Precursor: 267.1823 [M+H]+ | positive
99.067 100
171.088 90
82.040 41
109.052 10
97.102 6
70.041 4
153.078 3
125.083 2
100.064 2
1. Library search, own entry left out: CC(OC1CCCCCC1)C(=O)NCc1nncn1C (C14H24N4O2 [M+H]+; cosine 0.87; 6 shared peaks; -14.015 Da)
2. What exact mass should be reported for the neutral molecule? 266.1743
3. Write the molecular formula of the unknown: C13H22N4O2
4. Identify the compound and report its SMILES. CC(OC1CCCCCC1)C(=O)NCc1nnc[nH]1
5. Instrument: Bruker timsTOF Pro 2
6. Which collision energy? 20/40/60 eV combined
7. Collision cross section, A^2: 169.3
